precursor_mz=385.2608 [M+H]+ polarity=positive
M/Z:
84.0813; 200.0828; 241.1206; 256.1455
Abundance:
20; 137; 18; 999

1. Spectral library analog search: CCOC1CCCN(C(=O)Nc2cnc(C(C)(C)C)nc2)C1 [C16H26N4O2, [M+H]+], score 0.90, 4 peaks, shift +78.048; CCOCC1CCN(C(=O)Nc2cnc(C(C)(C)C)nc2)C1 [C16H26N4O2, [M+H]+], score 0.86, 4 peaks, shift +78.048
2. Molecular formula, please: C22H32N4O2
3. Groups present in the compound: urea; benzene ring; piperidine; pyrazole
4. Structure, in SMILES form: CCOC1CCN(C(=O)Nc2cc(C(C)(C)C)nn2-c2ccccc2C)CC1
5. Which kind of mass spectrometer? Bruker timsTOF Pro 2
6. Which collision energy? 40 eV
7. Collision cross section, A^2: 204.9
